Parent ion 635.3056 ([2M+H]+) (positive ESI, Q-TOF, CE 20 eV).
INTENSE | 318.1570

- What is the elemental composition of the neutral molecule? C15H19N5O3
- Fragment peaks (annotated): 318.1570 C15H20N5O3+
